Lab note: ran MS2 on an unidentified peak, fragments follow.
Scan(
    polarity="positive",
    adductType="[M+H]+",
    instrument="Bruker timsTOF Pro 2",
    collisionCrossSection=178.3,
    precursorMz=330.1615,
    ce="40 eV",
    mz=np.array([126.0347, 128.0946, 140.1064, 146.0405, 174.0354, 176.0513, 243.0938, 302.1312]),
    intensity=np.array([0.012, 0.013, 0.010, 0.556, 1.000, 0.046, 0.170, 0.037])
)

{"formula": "C18H20FN3O2", "groups": "amide, tertiary amine, benzene ring, pyridine, morpholine, pyrrolidine, aryl fluoride", "smiles": "O=C(c1cnc2ccc(F)cc2c1)N1CCC(N2CCOCC2)C1"}
